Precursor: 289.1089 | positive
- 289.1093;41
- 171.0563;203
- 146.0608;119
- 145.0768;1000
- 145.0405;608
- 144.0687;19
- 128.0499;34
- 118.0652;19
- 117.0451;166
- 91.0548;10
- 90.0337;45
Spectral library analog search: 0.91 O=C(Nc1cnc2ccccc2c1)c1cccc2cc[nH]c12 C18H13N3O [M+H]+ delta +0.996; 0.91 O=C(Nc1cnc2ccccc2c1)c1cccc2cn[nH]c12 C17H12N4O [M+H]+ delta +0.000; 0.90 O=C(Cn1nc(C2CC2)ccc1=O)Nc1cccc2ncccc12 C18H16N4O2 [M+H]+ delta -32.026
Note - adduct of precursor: [M+H]+
Possible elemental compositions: C17H12N4O (+1.8 ppm), C6H15ClF2N8O (-3.2 ppm), C17H20S2 (+3.4 ppm); 36 CHNOPSFCl formulas within 10 ppm
Formula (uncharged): C17H12N4O
Substructure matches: amide; benzene ring; pyridine; pyrazole
Name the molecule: N-(quinolin-6-yl)-1H-indazole-7-carboxamide
Putative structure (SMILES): O=C(Nc1ccc2ncccc2c1)c1cccc2cn[nH]c12
MS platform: Bruker timsTOF Pro 2
Which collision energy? 40 eV
Collision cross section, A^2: 168.0
